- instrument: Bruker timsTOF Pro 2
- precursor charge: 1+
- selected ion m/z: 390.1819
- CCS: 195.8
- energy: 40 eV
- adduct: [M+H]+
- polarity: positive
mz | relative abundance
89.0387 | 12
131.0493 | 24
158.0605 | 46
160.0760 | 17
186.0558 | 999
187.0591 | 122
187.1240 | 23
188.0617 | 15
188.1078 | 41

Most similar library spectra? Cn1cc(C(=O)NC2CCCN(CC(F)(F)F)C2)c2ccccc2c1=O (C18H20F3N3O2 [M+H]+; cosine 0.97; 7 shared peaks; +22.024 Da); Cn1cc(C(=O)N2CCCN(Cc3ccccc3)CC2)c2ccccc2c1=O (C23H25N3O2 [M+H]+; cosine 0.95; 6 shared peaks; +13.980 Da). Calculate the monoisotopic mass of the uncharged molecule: 389.1739. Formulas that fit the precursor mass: C10H22F3N9O4 (-0.2 ppm), C23H23N3O3 (+1.8 ppm), C11H23F4N9S (+3.3 ppm), C13H21F6N7 (-4.2 ppm); 93 CHNOPSFCl formulas within 10 ppm. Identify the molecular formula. C23H23N3O3. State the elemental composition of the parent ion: C23H24N3O3+. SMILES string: Cn1cc(C(=O)NC(CN2CCCC2=O)c2ccccc2)c2ccccc2c1=O.
